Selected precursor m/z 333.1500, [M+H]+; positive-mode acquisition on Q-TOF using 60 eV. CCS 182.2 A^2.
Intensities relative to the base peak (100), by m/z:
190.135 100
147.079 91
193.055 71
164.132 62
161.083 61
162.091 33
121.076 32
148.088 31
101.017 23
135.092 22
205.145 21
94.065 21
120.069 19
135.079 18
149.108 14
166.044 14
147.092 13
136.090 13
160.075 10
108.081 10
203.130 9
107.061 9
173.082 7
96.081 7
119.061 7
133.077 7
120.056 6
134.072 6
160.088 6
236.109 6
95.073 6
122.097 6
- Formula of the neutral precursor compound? C15H20N6OS
- Notes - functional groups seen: thioether, pyrimidine
- SMILES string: CCCCc1c(C)nc2nc(SCc3nnc(C)o3)nn2c1C
